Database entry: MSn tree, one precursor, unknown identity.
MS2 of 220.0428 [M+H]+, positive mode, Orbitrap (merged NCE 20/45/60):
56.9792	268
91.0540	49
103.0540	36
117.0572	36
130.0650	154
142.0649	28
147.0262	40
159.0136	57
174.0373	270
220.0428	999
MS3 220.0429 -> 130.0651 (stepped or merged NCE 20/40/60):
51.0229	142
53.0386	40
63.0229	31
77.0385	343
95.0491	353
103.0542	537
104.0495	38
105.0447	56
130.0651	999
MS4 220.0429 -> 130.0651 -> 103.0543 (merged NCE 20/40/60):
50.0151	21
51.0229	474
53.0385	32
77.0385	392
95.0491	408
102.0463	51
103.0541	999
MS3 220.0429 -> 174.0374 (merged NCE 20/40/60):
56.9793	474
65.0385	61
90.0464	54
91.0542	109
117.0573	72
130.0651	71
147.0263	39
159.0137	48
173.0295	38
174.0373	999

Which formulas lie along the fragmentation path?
C11H10NO2S+ -(CH2O2)-> C10H8NS+
What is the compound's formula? C11H9NO2S
Structure, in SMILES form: Cc1ccc(-c2nc(C(=O)O)cs2)cc1
